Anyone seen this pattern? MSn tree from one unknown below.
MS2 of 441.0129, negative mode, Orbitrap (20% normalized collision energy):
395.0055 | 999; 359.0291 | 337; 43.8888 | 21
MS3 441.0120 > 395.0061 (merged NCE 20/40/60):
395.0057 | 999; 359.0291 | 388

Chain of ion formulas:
C13H20Cl3O10- -(CH2O2)-> C12H18Cl3O8-
- Which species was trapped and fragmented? [M+HCOO]-
- Which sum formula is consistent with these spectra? C12H19Cl3O8
- What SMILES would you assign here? OCC1OC(OC2(CCl)OC(CCl)C(O)C2O)C(O)C(O)C1Cl
- Known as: Trichlorogalactosucrose
